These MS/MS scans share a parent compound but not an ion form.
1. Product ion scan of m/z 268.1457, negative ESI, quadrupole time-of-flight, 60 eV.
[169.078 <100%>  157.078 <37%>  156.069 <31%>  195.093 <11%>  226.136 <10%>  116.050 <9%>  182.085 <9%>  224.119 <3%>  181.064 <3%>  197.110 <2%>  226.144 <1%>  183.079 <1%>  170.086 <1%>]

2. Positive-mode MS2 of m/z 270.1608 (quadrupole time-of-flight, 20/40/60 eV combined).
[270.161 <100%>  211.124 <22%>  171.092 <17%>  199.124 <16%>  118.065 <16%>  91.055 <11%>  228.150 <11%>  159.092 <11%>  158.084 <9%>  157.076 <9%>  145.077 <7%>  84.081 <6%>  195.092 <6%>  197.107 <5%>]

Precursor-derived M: 269.1530 from 268.1457 as [M-H]-, 269.1535 from 270.1608 as [M+H]+.
{"formula": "C16H19N3O", "fragments": "from the [M-H]- precursor, 226.136 C14H16N3-, 195.093 C13H11N2-, 169.078 C11H9N2-, 157.078 C10H9N2-, 156.069 C10H8N2-", "smiles": "CC(=O)N1CCCC(c2nc(-c3ccccc3)c[nH]2)C1"}
